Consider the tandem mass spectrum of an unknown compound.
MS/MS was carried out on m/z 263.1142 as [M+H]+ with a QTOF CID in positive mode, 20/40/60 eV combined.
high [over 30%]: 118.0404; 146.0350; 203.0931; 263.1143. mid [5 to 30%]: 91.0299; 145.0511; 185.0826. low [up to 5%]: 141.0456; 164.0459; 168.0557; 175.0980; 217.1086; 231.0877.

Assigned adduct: [M+H]+. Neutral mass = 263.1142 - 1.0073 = 262.1069 Da.
How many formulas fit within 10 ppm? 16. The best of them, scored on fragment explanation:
C12H14N4O3 +1.3 ppm, 100%
C10H19N2O4P -5.0 ppm, 97%
C11H19ClN2O3 -5.7 ppm, 96%
C10H11FN8 -8.2 ppm, 98%
With C12H14N4O3, the peak at m/z 231.0877 becomes C11H11N4O2+; with C10H11FN8 it stays unassigned.
The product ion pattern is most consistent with C12H14N4O3 (mass error +1.3 ppm, RDBE 8).
So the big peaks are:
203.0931 C10H11N4O+, loss of C2H4O2
185.0826 C10H9N4+, loss of C2H6O3
175.0980 C9H11N4+, loss of C3H4O3
146.0350 C7H4N3O+, loss of C5H11NO2
145.0511 C7H5N4+, loss of C5H10O3
118.0404 C6H4N3+, loss of C6H11NO3
Pieces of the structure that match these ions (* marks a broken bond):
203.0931 *C(CC)NC(=O)c1ccnc2[nH]cnc12
146.0350 *C(=O)c1ccnc2[nH]cnc12
118.0404 *c1ccnc2[nH]cnc12
With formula C12H14N4O3, the structure that explains the spectrum is CCC(NC(=O)c1ccnc2[nH]cnc12)C(=O)OC.
